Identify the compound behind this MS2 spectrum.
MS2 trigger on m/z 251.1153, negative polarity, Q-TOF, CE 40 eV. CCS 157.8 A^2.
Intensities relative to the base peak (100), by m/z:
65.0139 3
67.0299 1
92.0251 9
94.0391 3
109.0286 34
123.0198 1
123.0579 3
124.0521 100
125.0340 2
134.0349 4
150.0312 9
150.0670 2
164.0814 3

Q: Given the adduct [M-H]-, what is the neutral mass? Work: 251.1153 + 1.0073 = 252.1226 Da.
11 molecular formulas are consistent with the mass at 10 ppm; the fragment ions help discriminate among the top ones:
C11H16N4O3 +1.3 ppm, 100%
C9H13FN8 -8.5 ppm, 91%
C11H16F4N2 -9.5 ppm, 86%
In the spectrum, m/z 150.0312 is attributed to C6H4N3O2- from C11H16N4O3, which C9H13FN8 cannot reproduce.
Record: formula C11H16N4O3; mass accuracy +1.3 ppm; RDBE 6; chosen by fragment support.
Here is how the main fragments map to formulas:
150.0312 C6H4N3O2-, loss of C5H11NO
134.0349 C6H4N3O-, loss of C5H11NO2
124.0521 C5H6N3O-, loss of C6H9NO2
109.0286 C6H5O2-, loss of C5H10N4O
92.0251 C4H2N3-, loss of C7H13NO3
Give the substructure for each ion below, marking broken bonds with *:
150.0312 *C(=O)Nc1ccnc(OC)n1
124.0521 *Nc1ccnc(OC)n1
92.0251 *Nc1ccnc(*)n1
It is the C11H16N4O3 compound drawn as C(=O)(Nc1ccnc(OC)n1)N(CCO)C1CC1.
